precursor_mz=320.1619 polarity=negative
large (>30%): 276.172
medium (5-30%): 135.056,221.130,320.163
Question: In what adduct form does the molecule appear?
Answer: [M-H]-
Question: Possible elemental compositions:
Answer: C16H23N3O4 (+1.0 ppm), C13H24FN3O5 (-2.6 ppm), C11H24ClN7O2 (+3.7 ppm), C16H24ClN5 (-8.9 ppm), C12H19N9O2 (+9.4 ppm); 25 CHNOPSFCl formulas within 10 ppm
Question: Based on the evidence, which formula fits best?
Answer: C16H23N3O4
Question: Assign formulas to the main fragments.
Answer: 276.172 C15H22N3O2-; 135.056 C7H7N2O-
Question: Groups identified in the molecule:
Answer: carboxylic acid, carbamate, piperidine, pyrazole
Question: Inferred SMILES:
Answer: Cn1nc(C2CCCN(C(=O)OC3CCCC3)C2)cc1C(=O)O
Question: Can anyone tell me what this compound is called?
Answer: 3-{1-[(cyclopentyloxy)carbonyl]piperidin-3-yl}-1-methyl-1H-pyrazole-5-carboxylic acid
Question: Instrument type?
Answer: Bruker timsTOF Pro 2
Question: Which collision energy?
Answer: stepped 20/40 eV
Question: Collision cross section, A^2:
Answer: 186.1
